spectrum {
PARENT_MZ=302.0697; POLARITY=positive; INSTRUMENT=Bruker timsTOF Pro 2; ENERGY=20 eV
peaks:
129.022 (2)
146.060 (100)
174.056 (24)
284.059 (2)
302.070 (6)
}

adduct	[M+H]+
candidate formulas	C8H11F4N5OS (+1.3 ppm), C15H12ClN3O2 (+2.1 ppm), C9H12F4N3O2P (+7.0 ppm), C12H12FNO7 (+8.8 ppm); 51 CHNOPSFCl formulas within 10 ppm
formula	C15H12ClN3O2
precursor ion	C15H13ClN3O2+
rdbe	11
name	N-(5-chloropyridin-2-yl)-2-(1-oxo-2,3-dihydro-1H-isoindol-2-yl)acetamide
smiles	c1cc(Cl)cnc1NC(=O)CN1Cc2ccccc2C1=O
